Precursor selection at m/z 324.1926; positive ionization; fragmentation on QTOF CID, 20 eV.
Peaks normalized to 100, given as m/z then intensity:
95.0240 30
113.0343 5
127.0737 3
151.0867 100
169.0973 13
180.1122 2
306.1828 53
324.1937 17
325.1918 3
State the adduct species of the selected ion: [M+H]+
Candidate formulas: C16H25N3O4 (+2.5 ppm), C15H30ClNO4 (-3.1 ppm), C16H28ClF2NO (+8.0 ppm); 23 CHNOPSFCl formulas within 10 ppm
Which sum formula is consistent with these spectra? C16H25N3O4
Peak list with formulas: 306.1828 C16H24N3O3+, 151.0867 C8H11N2O+, 95.0240 C4H3N2O+
Can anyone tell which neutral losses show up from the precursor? H2O (water) to 306.1828
Substructures: carboxylic acid; amide; pyrazole
Connectivity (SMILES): CC(C)(C)n1cc(C(=O)NCC(C(=O)O)C2CCOCC2)cn1
